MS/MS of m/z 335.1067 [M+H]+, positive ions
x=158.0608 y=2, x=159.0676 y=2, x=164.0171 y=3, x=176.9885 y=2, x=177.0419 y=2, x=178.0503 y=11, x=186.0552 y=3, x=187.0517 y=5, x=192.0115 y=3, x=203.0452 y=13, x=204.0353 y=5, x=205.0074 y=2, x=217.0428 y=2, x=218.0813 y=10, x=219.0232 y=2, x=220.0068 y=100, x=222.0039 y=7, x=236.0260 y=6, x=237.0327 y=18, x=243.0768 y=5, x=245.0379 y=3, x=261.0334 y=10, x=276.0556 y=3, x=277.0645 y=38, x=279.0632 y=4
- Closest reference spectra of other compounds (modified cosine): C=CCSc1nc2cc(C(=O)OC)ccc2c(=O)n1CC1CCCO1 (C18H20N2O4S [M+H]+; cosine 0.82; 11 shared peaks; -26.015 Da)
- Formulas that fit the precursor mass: C16H18N2O4S (+2.1 ppm), C13H22ClF3O2S (+3.9 ppm), C17H19O5P (+7.2 ppm), C15H21F2O2PS (+7.9 ppm), C13H19F5O2S (-9.5 ppm); 88 CHNOPSFCl formulas within 10 ppm
- Proposed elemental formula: C16H18N2O4S
- Major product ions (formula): 277.0645 C13H13N2O3S+, 261.0334 C12H9N2O3S+, 237.0327 C10H9N2O3S+, 220.0068 C10H6NO3S+, 203.0452 C10H7N2O3+
- Any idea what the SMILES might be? C=CCSc1nc2cc(C(=O)OC)ccc2c(=O)n1CC(C)O
- Compound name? methyl 3-(2-hydroxypropyl)-4-oxo-2-(prop-2-en-1-ylsulfanyl)-3,4-dihydroquinazoline-7-carboxylate
- MS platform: Bruker timsTOF Pro 2
- Collision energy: 40 eV
- Collision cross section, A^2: 175.5
